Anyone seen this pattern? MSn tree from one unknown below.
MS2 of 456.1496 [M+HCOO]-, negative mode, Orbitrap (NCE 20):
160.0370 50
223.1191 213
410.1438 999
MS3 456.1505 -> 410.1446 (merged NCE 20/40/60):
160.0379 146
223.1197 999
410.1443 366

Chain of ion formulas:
C19H21F3N5O5- -(CH2O2)-> C18H19F3N5O3-
Question: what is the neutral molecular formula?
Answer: C18H20F3N5O3
Question: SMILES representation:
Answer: COc1cc(N2CCN(C(=O)Nc3cccc(C(F)(F)F)c3)CC2)nc(OC)n1
